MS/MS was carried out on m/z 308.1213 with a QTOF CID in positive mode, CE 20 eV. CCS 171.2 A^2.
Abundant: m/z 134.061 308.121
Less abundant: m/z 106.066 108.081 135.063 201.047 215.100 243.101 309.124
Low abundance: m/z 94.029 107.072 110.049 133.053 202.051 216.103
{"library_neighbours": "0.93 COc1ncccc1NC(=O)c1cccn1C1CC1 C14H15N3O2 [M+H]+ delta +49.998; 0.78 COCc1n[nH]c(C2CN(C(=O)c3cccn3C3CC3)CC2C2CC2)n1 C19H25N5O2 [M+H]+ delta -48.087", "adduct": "[M+H]+", "neutral_mass": "307.1132", "formula": "C15H15F2N3O2", "precursor_ion": "C15H16F2N3O2+", "rdbe": "9", "smiles": "O=C(Nc1cccnc1OCC(F)F)c1cccn1C1CC1", "name": "1-cyclopropyl-N-[2-(2,2-difluoroethoxy)pyridin-3-yl]-1H-pyrrole-2-carboxamide"}
